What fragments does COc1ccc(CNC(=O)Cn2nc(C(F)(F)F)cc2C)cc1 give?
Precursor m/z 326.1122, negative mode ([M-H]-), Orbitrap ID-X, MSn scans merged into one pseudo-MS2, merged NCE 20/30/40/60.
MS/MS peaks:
strong (>30%): 143.0425 163.0481 68.9957 326.1111
medium (5-30%): 123.0364 149.0330 76.0193 81.0146 50.0035
weak (<5%): 118.0297 129.0271 103.0302
